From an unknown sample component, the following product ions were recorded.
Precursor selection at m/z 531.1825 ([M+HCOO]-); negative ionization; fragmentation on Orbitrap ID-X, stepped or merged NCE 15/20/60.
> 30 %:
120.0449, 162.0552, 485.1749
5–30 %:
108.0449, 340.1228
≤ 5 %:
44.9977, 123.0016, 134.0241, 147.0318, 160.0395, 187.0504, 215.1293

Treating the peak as [M+HCOO]- leaves a neutral of 531.1825 - 44.9982 = 486.1843 Da.
formula_candidates=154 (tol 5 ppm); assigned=C26H26N6O2S; error=+1.0 ppm; rdbe=17
Key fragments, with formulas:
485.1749 C26H25N6O2S-, loss of formic acid from the adduct (CH2O2)
340.1228 C17H18N5OS-, loss of C10H9NO3
120.0449 C7H6NO-, loss of C20H21N5O3S
108.0449 C6H6NO-, loss of C21H21N5O3S
Annotation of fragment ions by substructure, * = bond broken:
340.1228 *Oc1nc(Nc2ccc(N3CCN(C)CC3)cc2)nc2ccsc12
120.0449 *C(=O)Nc1cccc(*)c1
108.0449 *Nc1cccc(O*)c1
Pretty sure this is Olmutinib, C26H26N6O2S, SMILES C=CC(=O)Nc1cccc(Oc2nc(Nc3ccc(N4CCN(C)CC4)cc3)nc3ccsc23)c1.
Positional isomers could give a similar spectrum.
